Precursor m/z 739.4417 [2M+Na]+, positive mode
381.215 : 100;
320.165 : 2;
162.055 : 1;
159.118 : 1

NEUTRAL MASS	358.2256
FORMULA	C21H30N2O3
PRECURSOR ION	C42H60N4NaO6+
SMILES	N1(C(=O)CN(CC)C(=O)c2cccc3c2OCC3(C)C)CCCCCC1
INSTRUMENT	Bruker timsTOF Pro 2
COLLISION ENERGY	60 eV
CCS	267.3
